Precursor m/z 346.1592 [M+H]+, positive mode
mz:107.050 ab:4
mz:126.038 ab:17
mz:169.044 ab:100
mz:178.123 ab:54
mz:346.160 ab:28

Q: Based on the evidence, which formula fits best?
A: C18H23N3O2S
Q: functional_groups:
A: urea, benzene ring, thiazole
Q: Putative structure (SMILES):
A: Cc1nc(CNC(=O)N2Cc3ccccc3OC(C)(C)C2)sc1C
Q: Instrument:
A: Bruker timsTOF Pro 2
Q: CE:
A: 20 eV
Q: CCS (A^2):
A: 181.2
